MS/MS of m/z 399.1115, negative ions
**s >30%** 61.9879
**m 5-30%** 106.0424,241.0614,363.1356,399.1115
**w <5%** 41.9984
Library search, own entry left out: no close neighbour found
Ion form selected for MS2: [M+Cl]-
exact_mass_neutral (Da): 364.1423
Candidate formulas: C21H20N2O4 (-0.6 ppm), C15H26Cl2N4O2 (-3.2 ppm), C21H23ClF2O (+4.3 ppm); 46 CHNOPSFCl formulas within 5 ppm
Formula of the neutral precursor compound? C21H20N2O4
What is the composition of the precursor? C21H20ClN2O4-
Enter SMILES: COc1ccc(CC(=O)Nc2cccc(C(=O)NCc3ccco3)c2)cc1
MS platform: Orbitrap ID-X, MSn scans merged into one pseudo-MS2
Energy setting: merged NCE 15/20/40/60
